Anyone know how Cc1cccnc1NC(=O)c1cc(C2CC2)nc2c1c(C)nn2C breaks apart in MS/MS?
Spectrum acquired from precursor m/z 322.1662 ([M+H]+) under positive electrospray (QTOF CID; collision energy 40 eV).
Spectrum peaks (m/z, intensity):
92.050 21 C6H6N+
116.050 4
117.058 5
118.066 3
128.050 2
143.071 4
145.076 3
168.069 3 C11H8N2+
169.076 3 C11H9N2+
170.072 4 C10H8N3+
171.079 11
185.095 3
186.103 100 C11H12N3+
211.099 5 C12H11N4+
214.099 17 C12H12N3O+
304.157 7 C18H18N5+
CCS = 182.5
